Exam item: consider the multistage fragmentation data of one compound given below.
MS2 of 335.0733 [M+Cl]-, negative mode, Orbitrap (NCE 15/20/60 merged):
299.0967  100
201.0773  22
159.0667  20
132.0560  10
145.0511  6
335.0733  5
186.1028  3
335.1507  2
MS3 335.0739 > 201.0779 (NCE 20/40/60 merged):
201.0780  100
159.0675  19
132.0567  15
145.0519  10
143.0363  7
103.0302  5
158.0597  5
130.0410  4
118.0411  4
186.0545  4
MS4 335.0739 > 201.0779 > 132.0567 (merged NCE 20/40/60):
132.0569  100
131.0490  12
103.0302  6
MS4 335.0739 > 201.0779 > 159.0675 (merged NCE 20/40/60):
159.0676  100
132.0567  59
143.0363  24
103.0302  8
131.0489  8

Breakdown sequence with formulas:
C15H16ClN4OS- -(C5H7ClS)-> C10H9N4O- -(C3H3NO)-> C7H6N3-
C15H16ClN4OS- -(C5H7ClS)-> C10H9N4O- -(C2H2O)-> C8H7N4-
formula	C15H16N4OS
smiles	CC(O)(CNc1ncnc2cnccc12)Cc1ccsc1
